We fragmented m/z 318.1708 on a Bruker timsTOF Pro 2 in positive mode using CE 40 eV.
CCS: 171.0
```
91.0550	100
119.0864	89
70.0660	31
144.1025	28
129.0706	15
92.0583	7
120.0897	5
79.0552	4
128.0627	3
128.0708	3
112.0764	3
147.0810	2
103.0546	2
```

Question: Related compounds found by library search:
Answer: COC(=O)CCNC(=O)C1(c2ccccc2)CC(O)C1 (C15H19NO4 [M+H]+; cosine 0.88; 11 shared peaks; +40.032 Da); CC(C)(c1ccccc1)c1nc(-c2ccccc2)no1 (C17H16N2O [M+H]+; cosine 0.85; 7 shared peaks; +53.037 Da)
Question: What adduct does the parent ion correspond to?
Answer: [M+H]+
Question: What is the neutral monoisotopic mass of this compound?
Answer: 317.1627
Question: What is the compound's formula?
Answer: C18H23NO4
Question: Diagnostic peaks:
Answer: 70.0660 = pyrrolinium (proline/pyrrolidine immonium)
Question: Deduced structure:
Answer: COC(=O)CC1CCCN1C(=O)C1(c2ccccc2)CC(O)C1
